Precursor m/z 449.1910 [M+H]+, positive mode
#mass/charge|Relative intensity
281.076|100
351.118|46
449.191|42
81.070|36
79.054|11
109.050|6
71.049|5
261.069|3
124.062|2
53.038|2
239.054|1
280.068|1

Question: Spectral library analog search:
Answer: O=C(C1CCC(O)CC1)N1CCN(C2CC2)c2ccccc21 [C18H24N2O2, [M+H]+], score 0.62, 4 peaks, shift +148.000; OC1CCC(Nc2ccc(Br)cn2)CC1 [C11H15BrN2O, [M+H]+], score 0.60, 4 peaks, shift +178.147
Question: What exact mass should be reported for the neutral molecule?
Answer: 448.1835
Question: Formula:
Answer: C21H23F3N6O2
Question: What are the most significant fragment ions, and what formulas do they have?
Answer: 351.118 C15H14F3N6O+, 261.069 C11H7F2N6+, 81.070 C6H9+, 79.054 C6H7+, 71.049 C4H7O+
Question: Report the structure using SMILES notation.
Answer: C1CC(O)CCC1Nc1ncc2nc(Nc3c(F)cc(F)cc3F)n(C3CCOC3)c2n1
Question: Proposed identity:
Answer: Tanzisertib
Question: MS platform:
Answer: Orbitrap ID-X
Question: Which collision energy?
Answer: stepped or merged NCE 20/45/60
